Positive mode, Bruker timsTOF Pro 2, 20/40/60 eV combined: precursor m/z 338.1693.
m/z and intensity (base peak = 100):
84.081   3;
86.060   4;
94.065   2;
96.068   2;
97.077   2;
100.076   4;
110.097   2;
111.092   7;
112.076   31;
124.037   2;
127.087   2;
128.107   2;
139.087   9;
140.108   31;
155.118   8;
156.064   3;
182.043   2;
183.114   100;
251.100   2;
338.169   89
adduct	[M+H]+
formula	C14H22F3N3O3
groups	methoxy; tertiary amine; urea; morpholine; trifluoromethyl
smiles	COC1(C(F)(F)F)CN(C(=O)NCC2(N3CCOCC3)CC2)C1
